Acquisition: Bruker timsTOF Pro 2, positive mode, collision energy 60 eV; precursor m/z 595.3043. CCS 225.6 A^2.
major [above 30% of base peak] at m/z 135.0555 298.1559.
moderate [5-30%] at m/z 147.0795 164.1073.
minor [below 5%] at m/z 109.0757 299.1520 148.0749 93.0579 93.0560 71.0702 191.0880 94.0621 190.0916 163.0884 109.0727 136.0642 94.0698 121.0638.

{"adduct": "[2M+H]+", "formula": "C17H19N3O2", "fragments": "298.1559 C17H20N3O2+; 164.1073 C10H14NO+; 147.0795 C10H11O+; 135.0555 C7H7N2O+; 109.0757 C6H9N2+", "rdbe": "10", "smiles": "c1cc(O)ccc1C1CCCN1C(=O)NCc1cccnc1"}
